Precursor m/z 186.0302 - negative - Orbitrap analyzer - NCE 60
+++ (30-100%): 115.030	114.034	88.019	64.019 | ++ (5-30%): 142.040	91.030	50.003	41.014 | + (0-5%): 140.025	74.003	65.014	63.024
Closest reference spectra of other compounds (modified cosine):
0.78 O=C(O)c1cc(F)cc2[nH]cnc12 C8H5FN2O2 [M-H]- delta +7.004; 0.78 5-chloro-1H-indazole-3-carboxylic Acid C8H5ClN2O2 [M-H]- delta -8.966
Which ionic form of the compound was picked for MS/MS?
[M-H]-
Q: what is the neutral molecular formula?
C9H5N3O2
Major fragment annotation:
142.040 C8H4N3-, 140.025 C8H2N3-, 115.030 C7H3N2-
Mass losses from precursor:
CO2 (carbon dioxide) to 142.040, CH2O2 (formic acid (or H2O + CO)) to 140.025
Moieties:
carboxylic acid; nitrile; pyridine; pyrazole
Connectivity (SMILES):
c1(C(=O)O)cnn2ccc(C#N)cc12
